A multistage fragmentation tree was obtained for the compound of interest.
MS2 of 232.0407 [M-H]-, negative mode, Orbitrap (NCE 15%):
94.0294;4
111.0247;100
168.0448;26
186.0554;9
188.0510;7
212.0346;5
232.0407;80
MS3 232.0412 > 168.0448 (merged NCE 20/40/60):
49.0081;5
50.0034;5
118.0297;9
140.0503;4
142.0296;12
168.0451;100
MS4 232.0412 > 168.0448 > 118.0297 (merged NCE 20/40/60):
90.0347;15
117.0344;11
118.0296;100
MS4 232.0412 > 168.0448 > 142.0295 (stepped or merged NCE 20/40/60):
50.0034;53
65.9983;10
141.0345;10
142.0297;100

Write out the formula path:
C12H7FNO3- -(CHFO2)-> C11H6NO- -(C4H2)-> C7H4NO-
C12H7FNO3- -(CHFO2)-> C11H6NO- -(C2H2)-> C9H4NO-
Question: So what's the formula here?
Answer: C12H8FNO3
Question: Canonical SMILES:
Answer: O=C(O)c1ccnc(Oc2ccccc2F)c1
Question: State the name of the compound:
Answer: 4-pyridinecarboxylic acid,2-(2-fluorophenoxy)-
